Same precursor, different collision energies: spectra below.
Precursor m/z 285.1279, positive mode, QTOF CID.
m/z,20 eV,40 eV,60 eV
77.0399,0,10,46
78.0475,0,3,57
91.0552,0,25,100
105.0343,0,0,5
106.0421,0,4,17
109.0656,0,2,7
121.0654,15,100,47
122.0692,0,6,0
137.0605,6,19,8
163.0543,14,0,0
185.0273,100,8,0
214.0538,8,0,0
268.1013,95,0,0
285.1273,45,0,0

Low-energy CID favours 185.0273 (C8H9O3S+), whereas high-energy CID favours 91.0552 (C7H7+).
{"adduct": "[M+H]+", "fragments": "268.1013 C13H18NO3S+, 185.0273 C8H9O3S+, 121.0654 C8H9O+, 106.0421 C7H6O+, 91.0552 C7H7+, 78.0475 C6H6+, 77.0399 C6H5+", "formula": "C13H20N2O3S", "smiles": "COc1ccc(S(=O)(=O)N2CCCC2CN)c(C)c1"}
